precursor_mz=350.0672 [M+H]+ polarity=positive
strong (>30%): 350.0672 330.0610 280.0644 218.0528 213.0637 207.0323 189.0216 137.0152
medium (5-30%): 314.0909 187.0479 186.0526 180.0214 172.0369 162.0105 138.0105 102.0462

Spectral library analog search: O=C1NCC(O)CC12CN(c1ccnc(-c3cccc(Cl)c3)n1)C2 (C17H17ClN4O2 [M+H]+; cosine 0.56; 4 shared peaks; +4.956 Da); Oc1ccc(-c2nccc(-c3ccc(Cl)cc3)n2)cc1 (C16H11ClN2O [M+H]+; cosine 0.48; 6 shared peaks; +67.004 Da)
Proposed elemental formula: C17H11ClF3N3
Ion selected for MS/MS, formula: C17H12ClF3N3+
Assigned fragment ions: 330.0610 C17H11ClF2N3+, 314.0909 C17H11F3N3+, 280.0644 C16H11ClN3+, 218.0528 C11H6F2N3+, 189.0216 C10H6ClN2+
What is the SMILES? FC(F)(F)c1ccc(Nc2nccc(-c3cccc(Cl)c3)n2)cc1
Which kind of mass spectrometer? Orbitrap ID-X
Energy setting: 60% (normalized)
